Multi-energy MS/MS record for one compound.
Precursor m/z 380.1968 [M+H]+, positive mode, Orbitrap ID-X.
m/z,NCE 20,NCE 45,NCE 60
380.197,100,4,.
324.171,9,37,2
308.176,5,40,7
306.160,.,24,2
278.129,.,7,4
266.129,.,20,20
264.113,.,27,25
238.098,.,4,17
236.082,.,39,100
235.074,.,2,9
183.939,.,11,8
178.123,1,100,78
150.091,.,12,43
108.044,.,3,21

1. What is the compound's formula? C22H25N3O3
2. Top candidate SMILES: CCCN(c1ccc(OCC)cc1)c1nc(C(=O)OCC)nc2ccccc12
3. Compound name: ethyl 4-[(4-ethoxyphenyl)(propyl)amino]quinazoline-2-carboxylate
